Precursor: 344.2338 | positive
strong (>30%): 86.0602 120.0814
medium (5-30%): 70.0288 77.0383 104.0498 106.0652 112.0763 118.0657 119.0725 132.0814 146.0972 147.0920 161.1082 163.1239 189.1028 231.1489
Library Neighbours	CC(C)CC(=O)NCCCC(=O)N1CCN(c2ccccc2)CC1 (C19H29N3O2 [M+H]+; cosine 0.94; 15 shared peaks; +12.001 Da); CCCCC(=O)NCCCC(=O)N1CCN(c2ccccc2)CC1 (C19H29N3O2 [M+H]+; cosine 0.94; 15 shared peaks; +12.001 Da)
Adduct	[M+H]+
Formula	C20H29N3O2
Fragments	163.1239 C10H15N2+; 161.1082 C10H13N2+; 120.0814 C8H10N+; 118.0657 C8H8N+; 86.0602 C4H8NO+
Groups	amide, aniline nitrogen, benzene ring, piperazine
Name	2-cyclobutyl-N-[4-oxo-4-(4-phenylpiperazin-1-yl)butyl]acetamide
Smiles	O=C(CC1CCC1)NCCCC(=O)N1CCN(c2ccccc2)CC1
Instrument	Bruker timsTOF Pro 2
Collision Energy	60 eV
Ccs	185.1
